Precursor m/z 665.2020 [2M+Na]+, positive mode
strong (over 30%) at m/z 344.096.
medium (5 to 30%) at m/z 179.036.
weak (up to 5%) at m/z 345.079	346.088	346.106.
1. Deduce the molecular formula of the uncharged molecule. C14H16FN5OS
2. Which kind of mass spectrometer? Bruker timsTOF Pro 2
3. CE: 60 eV
4. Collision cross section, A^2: 239.9
